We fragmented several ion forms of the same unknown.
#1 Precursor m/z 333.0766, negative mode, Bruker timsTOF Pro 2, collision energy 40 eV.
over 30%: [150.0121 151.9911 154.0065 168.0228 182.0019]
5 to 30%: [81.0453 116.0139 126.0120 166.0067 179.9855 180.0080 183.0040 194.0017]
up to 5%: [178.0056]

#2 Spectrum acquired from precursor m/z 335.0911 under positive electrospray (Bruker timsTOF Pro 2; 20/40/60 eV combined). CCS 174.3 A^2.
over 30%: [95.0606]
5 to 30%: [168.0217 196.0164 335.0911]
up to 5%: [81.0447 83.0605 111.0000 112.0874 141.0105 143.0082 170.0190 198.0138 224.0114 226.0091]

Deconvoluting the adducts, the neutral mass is 334.0839 from 333.0766 as [M-H]-, 334.0838 from 335.0911 as [M+H]+.
Neutral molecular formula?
C15H15ClN4O3
Interpreted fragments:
from the [M+H]+ precursor, 224.0114 C10H7ClNO3+, 196.0164 C9H7ClNO2+, 168.0217 C8H7ClNO+, 95.0606 C5H7N2+, 83.0605 C4H7N2+
Assigned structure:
N1(CC(=O)NCc2ccnn2C)C(=O)COc2ccc(Cl)cc21
